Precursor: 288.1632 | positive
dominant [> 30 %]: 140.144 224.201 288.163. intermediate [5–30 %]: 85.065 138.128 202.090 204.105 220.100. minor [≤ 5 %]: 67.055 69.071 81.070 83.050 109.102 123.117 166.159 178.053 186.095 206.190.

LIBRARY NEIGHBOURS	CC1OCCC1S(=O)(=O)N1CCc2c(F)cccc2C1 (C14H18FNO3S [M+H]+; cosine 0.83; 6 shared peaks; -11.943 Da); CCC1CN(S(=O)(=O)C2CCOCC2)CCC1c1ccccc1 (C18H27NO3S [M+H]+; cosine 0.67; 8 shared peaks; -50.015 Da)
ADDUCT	[M+H]+
FORMULA	C14H25NO3S
FRAGMENTS	140.144 C9H18N+, 138.128 C9H16N+, 85.065 C5H9O+
SMILES	CC1CCC2(CCN(S(=O)(=O)C3CCOC3C)C2)C1
NAME	7-methyl-2-[(2-methyloxolan-3-yl)sulfonyl]-2-azaspiro[4.4]nonane
INSTRUMENT	Bruker timsTOF Pro 2
COLLISION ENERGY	20 eV
CCS	164.1
